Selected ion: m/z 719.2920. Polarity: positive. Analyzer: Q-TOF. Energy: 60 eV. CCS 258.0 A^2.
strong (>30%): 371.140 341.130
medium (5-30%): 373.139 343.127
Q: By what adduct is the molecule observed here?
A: [2M+Na]+
Q: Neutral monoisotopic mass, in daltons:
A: 348.1508
Q: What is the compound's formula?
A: C18H24N2O3S
Q: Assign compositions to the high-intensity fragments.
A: 371.140 C18H24N2NaO3S+; 341.130 C17H22N2NaO2S+
Q: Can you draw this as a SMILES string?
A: O=C(NC1CC1)C1CCCN(C(=O)CC2OCCc3ccsc32)C1
